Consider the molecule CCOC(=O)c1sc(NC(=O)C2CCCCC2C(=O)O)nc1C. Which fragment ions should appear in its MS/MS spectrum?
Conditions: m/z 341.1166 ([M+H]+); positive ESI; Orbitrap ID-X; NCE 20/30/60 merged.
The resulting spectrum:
[
81.0695|82%
109.0646|14%
115.0322|8%
141.0115|9%
155.0701|9%
159.0222|94%
185.0018|26%
187.0535|100%
188.0529|18%
295.0750|12%
323.1062|43%
341.1153|40%
]
